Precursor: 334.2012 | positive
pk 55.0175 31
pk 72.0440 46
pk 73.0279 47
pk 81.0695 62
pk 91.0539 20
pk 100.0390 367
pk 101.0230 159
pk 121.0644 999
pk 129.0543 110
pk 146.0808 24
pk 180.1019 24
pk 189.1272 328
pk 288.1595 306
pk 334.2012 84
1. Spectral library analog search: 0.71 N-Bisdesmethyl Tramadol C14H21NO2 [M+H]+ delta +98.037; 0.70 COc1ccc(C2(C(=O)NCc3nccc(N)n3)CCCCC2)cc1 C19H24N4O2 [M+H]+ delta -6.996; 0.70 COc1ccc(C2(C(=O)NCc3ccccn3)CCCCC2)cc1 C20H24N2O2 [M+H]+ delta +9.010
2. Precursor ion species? [M+H]+
3. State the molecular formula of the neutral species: C19H27NO4
4. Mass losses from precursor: C2H6O (ethanol) to 288.1595
5. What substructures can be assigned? ester; amide; methoxy; benzene ring
6. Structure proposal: CCOC(=O)CCC(=O)NCC1(c2ccc(OC)cc2)CCCC1
7. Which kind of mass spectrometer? Orbitrap ID-X
8. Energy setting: merged NCE 20/30/60
